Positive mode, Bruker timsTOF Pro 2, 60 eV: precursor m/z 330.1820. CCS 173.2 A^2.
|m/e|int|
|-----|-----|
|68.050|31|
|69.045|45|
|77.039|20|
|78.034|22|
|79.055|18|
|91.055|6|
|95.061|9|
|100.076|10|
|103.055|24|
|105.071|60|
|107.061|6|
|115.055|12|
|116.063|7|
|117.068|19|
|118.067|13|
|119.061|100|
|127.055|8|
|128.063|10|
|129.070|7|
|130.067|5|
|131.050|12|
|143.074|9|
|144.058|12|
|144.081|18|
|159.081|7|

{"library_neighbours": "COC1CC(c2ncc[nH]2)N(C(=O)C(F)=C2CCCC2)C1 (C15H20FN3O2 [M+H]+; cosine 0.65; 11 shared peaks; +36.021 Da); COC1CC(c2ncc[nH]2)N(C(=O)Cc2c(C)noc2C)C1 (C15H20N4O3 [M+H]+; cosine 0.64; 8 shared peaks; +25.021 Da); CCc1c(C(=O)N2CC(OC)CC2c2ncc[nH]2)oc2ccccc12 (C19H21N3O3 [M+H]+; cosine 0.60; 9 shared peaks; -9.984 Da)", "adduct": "[M+H]+", "candidate_formulas": "C9H25FN7O3P (+2.0 ppm), C18H23N3O3 (+2.4 ppm), C17H28ClNO3 (-3.2 ppm), C16H20FN7 (-5.2 ppm), C10H28ClN7OS (-5.3 ppm); 36 CHNOPSFCl formulas within 10 ppm", "formula": "C18H23N3O3", "fragments": "119.061 C7H7N2+; 105.071 C8H9+; 103.055 C8H7+; 69.045 C3H5N2+; 68.050 C4H6N+", "groups": "amide; methoxy; benzene ring; pyrrolidine; imidazole", "smiles": "COCc1cccc(CC(=O)N2CC(OC)CC2c2ncc[nH]2)c1", "name": "1-[(2S,4R)-2-(1H-imidazol-2-yl)-4-methoxypyrrolidin-1-yl]-2-[3-(methoxymethyl)phenyl]ethan-1-one"}
